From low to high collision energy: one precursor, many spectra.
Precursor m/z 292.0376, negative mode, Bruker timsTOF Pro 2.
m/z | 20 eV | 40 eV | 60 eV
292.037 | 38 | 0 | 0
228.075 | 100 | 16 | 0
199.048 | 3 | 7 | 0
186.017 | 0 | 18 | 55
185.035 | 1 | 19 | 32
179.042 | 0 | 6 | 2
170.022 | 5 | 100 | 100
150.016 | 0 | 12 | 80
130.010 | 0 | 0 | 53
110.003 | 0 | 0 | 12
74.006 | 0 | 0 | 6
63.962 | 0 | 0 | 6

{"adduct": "[M-H]-", "fragments": "170.022 C8H3F3N-; 150.016 C8H2F2N-; 130.010 C8HFN-", "formula": "C10H10F3N3O2S", "smiles": "N#Cc1ccc(S(=O)(=O)NCCN)cc1C(F)(F)F"}
